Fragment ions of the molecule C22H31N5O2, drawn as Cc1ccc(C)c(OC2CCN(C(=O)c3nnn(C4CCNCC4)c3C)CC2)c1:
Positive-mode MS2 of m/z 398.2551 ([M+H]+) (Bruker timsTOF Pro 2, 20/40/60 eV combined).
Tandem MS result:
82.0665 42
84.0821 35
135.0829 10
136.0774 23
165.1032 23
167.1189 27
193.1108 11
204.1029 12
276.1824 14
315.1854 37
370.2501 41
398.2565 100
